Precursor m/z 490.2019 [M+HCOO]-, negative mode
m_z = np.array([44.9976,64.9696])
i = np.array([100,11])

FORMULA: C23H31N3O4S
FRAGMENTS: 64.9696 HO2S-
SMILES: COc1ccc(CCC(=O)NCCCS(=O)(=O)N2CCN(c3ccccc3)CC2)cc1
INSTRUMENT: Orbitrap ID-X
COLLISION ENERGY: NCE 60%
